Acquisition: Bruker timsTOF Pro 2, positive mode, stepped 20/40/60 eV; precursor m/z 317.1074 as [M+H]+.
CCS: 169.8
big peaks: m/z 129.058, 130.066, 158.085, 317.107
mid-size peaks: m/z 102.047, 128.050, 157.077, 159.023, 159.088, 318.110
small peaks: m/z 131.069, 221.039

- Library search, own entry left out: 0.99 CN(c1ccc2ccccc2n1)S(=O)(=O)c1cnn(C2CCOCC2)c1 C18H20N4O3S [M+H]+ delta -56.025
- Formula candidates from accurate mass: C10H20O11 (-1.4 ppm), C15H16N4O2S (+2.3 ppm), C20H13FN2O (-3.4 ppm), C14H18ClF5 (-5.0 ppm), C9H19Cl2FN6O (+6.3 ppm); 62 CHNOPSFCl formulas within 10 ppm
- From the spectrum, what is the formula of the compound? C15H16N4O2S
- Assigned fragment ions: 158.085 C10H10N2+, 130.066 C9H8N+, 129.058 C9H7N+
- What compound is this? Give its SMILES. CCn1cc(S(=O)(=O)N(C)c2ccc3ccccc3n2)cn1
- What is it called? 1-ethyl-N-methyl-N-(quinolin-2-yl)-1H-pyrazole-4-sulfonamide
